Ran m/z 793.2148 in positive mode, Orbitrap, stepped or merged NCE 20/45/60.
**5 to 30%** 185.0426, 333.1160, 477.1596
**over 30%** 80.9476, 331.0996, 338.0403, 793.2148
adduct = [M+Na]+
formula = C34H42O20
groups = phenol, alcohol, methoxy, glycoside, benzene ring
name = Xanthorhamnin
smiles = COc1cc(O)c2c(=O)c(OC3OC(COC4OC(C)C(O)C(OC5OC(C)C(O)C(O)C5O)C4O)C(O)C(O)C3O)c(-c3ccc(O)c(O)c3)oc2c1
main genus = Rhamnus
